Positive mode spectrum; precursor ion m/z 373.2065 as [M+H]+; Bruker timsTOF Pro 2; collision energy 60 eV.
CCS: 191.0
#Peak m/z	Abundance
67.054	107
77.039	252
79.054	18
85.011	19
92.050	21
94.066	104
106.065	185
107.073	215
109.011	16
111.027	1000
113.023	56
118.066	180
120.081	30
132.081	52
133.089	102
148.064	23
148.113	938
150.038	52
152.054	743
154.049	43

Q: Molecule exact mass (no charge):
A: 372.1984
Q: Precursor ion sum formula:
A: C20H29N4OS+
Q: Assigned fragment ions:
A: 152.054 C8H10NS+; 148.113 C10H14N+; 111.027 C6H7S+; 107.073 C7H9N+; 106.065 C7H8N+; 94.066 C6H8N+; 77.039 C6H5+; 67.054 C5H7+
Q: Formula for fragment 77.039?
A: C6H5+
Q: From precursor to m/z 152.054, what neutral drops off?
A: C12H19N3O
Q: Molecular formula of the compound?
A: C20H28N4OS
Q: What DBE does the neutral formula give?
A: 9
Q: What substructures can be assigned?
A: urea; pyridine; thiazole
Q: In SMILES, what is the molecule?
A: Cc1nc2c(s1)C(N(C)C(=O)NC(c1ncccc1C)C(C)C)CCC2
